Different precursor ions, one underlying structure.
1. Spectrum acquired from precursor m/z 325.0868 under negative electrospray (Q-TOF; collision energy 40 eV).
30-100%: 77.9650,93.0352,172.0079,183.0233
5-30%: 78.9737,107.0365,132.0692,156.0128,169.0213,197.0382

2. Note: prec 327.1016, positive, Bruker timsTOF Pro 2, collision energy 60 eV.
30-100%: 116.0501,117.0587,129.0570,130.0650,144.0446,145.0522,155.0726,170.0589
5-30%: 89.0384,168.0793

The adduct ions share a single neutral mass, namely 326.0941 from 325.0868 as [M-H]-, 326.0943 from 327.1016 as [M+H]+.
{"formula": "C14H18N2O5S", "fragments": "from the [M+H]+ precursor, 170.0589 C11H8NO+; 145.0522 C9H7NO+; 130.0650 C9H8N+; 117.0587 C8H7N+; 116.0501 C8H6N+", "smiles": "NS(=O)(=O)c1ccc(N2CCOC(C3CC3)C2)c(C(=O)O)c1"}
